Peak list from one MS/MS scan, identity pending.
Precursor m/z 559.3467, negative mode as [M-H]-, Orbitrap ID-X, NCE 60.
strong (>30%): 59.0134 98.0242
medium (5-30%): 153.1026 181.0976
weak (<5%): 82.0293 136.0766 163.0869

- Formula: C25H48N6O8
- Annotated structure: CC(=O)N(O)CCCCCNC(=O)CCC(=O)N(O)CCCCCNC(=O)CCC(=O)N(O)CCCCCN
- Annotated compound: deferoxamine
- Natural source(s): Streptomyces coelicolor, Streptomyces albidoflavus and others
